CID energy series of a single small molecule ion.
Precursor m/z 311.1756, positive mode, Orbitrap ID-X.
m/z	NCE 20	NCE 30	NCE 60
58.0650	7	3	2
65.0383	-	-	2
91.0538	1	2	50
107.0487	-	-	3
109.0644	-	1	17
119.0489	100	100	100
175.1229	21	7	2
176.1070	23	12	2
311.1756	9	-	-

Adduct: [M+H]+
Fragments: 176.1070 C11H14NO+, 175.1229 C11H15N2+, 119.0489 C8H7O+, 91.0538 C7H7+
Formula: C19H22N2O2
Smiles: C(=O)(NCC(C)NC(=O)c1ccccc1C)c1ccccc1C
